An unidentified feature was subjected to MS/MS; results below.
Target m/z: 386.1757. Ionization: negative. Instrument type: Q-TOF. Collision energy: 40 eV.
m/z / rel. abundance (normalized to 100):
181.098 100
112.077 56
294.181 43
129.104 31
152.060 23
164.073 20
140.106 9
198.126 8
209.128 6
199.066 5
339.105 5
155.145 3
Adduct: [M+HCOO]-
Fragments: 294.181 C15H24N3O3-, 209.128 C11H17N2O2-, 198.126 C9H16N3O2-, 181.098 C9H13N2O2-, 164.073 C9H10NO2-, 152.060 C7H8N2O2-, 129.104 C6H13N2O-, 112.077 C6H10NO-
Formula: C16H27N3O3S
Smiles: CCNC(=O)CN(CC)C(=O)C1CSCN1C(=O)C1CCCC1
Name: 2-[1-(3-cyclopentanecarbonyl-1,3-thiazolidin-4-yl)-N-ethylformamido]-N-ethylacetamide
